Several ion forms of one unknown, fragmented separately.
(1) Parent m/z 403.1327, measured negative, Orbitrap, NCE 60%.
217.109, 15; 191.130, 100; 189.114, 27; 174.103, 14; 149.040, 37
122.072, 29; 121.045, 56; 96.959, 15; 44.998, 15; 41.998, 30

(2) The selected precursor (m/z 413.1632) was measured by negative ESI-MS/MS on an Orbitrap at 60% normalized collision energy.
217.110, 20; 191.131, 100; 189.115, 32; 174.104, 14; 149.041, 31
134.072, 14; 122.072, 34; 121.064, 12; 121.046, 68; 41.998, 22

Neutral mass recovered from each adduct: 368.1633 from 403.1327 as [M+Cl]-; 368.1650 from 413.1632 as [M+HCOO]-.
Assigned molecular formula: C20H21FN4O2
Interpreted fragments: from the [M+HCOO]- precursor, 191.131 C10H15N4-; 189.115 C10H13N4-; 149.041 C9H6FO-; 122.072 C6H8N3-; 121.046 C8H6F-
Proposed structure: Cc1c(C(=O)N2CCCC(c3n[nH]c(C4CC4)n3)C2)oc2ccc(F)cc12
